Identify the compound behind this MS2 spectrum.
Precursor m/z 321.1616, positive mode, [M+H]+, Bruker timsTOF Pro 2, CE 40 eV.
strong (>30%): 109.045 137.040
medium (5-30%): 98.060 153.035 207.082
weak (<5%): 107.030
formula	C17H21FN2O3
smiles	CN1CCC(NC(=O)c2ccc(F)c(COCC3CC3)c2)C1=O
